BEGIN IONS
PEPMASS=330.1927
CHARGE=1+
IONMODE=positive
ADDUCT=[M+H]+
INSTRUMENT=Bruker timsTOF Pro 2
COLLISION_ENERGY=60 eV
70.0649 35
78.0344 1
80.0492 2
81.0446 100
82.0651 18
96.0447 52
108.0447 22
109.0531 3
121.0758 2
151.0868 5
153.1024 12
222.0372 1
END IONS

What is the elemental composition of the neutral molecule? C17H23N5O2
Assigned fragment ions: 153.1024 C8H13N2O+, 151.0868 C8H11N2O+, 108.0447 C6H6NO+, 96.0447 C5H6NO+, 82.0651 C5H8N+, 81.0446 C4H5N2+, 70.0649 C4H8N+
Informative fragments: 70.0649 = pyrrolinium (proline/pyrrolidine immonium)
Deduced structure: N(C)(C)Cc1cc(OC2CCN(C(=O)Cn3cccn3)C2)ccn1
